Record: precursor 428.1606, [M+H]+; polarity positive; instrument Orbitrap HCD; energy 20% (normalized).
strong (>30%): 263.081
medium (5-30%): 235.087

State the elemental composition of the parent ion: C25H22N3O4+. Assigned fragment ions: 263.081 C16H11N2O2+; 235.087 C15H11N2O+. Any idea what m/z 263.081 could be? C16H11N2O2+. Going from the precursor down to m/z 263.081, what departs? C9H11NO2. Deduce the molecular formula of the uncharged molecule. C25H21N3O4. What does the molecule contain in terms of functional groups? carboxylic acid, amide, benzene ring. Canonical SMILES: c1cc2ccccc2cc1-c1ccc(=O)n(CC(=O)NC(Cc2ccccc2)C(=O)O)n1.
